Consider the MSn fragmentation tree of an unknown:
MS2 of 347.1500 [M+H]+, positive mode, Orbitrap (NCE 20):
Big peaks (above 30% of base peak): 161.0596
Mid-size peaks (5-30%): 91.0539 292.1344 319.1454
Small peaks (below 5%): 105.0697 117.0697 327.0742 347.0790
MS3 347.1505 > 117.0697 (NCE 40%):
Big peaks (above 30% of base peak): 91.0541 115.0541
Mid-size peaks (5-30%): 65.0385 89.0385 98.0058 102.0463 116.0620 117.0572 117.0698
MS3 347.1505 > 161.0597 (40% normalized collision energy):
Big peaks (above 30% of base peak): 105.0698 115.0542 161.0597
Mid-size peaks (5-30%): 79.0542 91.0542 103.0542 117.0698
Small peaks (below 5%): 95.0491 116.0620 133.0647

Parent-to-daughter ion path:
C20H19N4O2+ -(C11H10N4O2)-> C9H9+
C20H19N4O2+ -(C10H10N4)-> C10H9O2+
{"formula": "C20H18N4O2", "smiles": "Cc1ccc2c(Cn3nnnc3CCc3ccccc3)cc(=O)oc2c1"}
